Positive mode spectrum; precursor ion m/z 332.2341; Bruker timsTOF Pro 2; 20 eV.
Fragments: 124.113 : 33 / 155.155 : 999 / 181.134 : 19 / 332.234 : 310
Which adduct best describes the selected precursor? [M+H]+. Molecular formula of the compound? C19H29N3O2. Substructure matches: tertiary amine, urea, benzene ring, pyrrolidine. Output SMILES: CCOc1ccccc1CNC(=O)N1CCCC1C1CCCN1C.
